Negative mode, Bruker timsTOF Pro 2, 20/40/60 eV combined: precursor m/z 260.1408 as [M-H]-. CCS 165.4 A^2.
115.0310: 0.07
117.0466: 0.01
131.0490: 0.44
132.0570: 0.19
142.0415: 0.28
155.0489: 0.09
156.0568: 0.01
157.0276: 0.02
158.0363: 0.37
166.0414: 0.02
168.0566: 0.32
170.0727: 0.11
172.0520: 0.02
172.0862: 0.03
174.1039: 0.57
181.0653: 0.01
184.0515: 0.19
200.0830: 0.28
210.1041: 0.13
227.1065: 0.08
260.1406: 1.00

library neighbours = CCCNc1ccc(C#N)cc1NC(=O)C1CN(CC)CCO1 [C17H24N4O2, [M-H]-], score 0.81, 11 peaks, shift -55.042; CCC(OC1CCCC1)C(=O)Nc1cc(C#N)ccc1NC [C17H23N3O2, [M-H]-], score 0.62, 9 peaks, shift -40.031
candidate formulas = C14H19N3O2 (+1.3 ppm), C9H20ClN7 (+4.6 ppm), C12H24NO3P (-5.0 ppm); 8 CHNOPSFCl formulas within 10 ppm
formula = C14H19N3O2
smiles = c1cc(NCCC)c(NC(=O)C(C)OC)cc1C#N
